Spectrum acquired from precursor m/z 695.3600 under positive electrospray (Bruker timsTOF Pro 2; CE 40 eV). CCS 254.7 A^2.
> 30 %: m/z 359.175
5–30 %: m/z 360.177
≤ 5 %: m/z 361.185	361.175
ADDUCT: [2M+Na]+
NEUTRAL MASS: 336.1849
FORMULA: C18H25FN2O3
